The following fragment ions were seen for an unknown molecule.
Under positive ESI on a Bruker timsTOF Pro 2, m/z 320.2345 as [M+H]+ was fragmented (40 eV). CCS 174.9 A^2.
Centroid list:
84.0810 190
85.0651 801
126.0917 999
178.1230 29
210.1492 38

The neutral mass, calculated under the [M+H]+ assumption, is 320.2345 - 1.0073 = 319.2272 Da.
Mass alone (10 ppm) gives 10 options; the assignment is C18H29N3O2, error +3.9 ppm, RDBE 6.
Annotated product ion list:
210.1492 C12H20NO2+, loss of C6H10N2
126.0917 C7H12NO+, loss of C11H18N2O
85.0651 C5H9O+, loss of C13H21N3O
84.0810 C5H10N+, loss of C13H20N2O2
Proposed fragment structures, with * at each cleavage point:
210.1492 *CC1CCCN1C(=O)CC1(OC)CCC1
126.0917 *CC(=O)N1CCCC1C*
85.0651 *C1(OC)CCC1
84.0810 *CC1CCCN1*
We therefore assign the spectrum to COC1(CC(=O)N2CCCC2Cn2ccnc2C(C)C)CCC1, a compound of formula C18H29N3O2.
Stereochemical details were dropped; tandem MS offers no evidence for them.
